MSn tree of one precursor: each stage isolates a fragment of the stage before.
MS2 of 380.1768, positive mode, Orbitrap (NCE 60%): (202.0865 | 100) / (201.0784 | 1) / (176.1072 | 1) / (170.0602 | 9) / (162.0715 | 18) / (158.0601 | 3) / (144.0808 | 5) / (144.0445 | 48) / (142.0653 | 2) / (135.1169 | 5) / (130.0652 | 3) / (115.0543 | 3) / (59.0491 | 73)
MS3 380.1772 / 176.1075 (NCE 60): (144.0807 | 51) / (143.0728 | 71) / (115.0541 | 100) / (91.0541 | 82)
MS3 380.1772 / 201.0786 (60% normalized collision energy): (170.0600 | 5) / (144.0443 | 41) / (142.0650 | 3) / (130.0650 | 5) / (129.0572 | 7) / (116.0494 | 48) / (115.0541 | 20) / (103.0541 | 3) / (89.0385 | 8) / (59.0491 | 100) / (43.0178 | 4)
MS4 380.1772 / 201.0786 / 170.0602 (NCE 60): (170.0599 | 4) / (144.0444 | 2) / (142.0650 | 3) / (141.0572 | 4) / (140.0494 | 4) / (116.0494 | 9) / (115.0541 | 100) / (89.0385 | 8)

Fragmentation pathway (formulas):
C22H23FN3O2+, minus C11H9FN2O gives C11H14NO+
C22H23FN3O2+, minus C10H12FN2 gives C12H11NO2+, minus CH3O gives C11H8NO+
{"adduct": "[M+H]+", "formula": "C22H22FN3O2", "class": "Indoles and derivatives / Indolecarboxylic acids and derivatives", "smiles": "COCCn1cc(C(=O)NCCc2c[nH]c3ccc(F)cc23)c2ccccc21"}
